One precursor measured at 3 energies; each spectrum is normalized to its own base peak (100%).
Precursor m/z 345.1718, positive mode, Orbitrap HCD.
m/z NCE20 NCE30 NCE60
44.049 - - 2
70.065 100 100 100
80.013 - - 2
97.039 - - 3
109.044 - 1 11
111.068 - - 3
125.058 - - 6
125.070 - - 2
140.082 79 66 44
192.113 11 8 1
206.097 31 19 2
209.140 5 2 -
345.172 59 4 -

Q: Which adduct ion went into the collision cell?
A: [M+H]+
Q: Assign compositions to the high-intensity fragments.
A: 206.097 C12H13FNO+; 192.113 C10H14N3O+; 140.082 C6H10N3O+; 109.044 C7H6F+; 70.065 C4H8N+
Q: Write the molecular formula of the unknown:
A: C18H21FN4O2
Q: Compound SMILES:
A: CN(C)c1ccc(OC2CCN(C(=O)Cc3ccc(F)cc3)C2)nn1
